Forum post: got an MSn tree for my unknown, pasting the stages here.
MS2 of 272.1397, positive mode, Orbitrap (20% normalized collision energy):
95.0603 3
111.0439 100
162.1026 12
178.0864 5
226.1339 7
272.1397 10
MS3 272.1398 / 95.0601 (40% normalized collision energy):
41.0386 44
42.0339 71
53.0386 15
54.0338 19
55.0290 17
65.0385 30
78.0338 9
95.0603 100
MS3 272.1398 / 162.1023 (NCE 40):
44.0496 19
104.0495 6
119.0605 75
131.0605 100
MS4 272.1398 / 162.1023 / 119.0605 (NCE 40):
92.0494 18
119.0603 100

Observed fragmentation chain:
C15H18N3O2+, minus C6H6O2 gives C9H12N3+, minus C2H5N gives C7H7N2+
1. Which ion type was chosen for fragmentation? [M+H]+
2. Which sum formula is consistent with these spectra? C15H17N3O2
3. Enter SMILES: CC1=C(C(=O)N(C)Cc2nc3ccccc3[nH]2)CCO1
